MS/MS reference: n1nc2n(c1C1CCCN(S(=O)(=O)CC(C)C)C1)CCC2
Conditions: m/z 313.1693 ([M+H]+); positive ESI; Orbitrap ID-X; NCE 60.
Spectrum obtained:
57.070 ... 18 "C4H9+"
70.065 ... 7 "C4H8N+"
75.001 ... 7
83.073 ... 12 "C5H9N+"
110.071 ... 63 "C5H8N3+"
123.079 ... 16 "C6H9N3+"
124.087 ... 12 "C6H10N3+"
136.087 ... 100 "C7H10N3+"
150.103 ... 9 "C8H12N3+"
158.075 ... 11
160.087 ... 15 "C9H10N3+"
162.103 ... 15 "C9H12N3+"
164.118 ... 58 "C9H14N3+"
176.119 ... 7 "C10H14N3+"
191.129 ... 14 "C10H15N4+"
193.145 ... 14 "C10H17N4+"
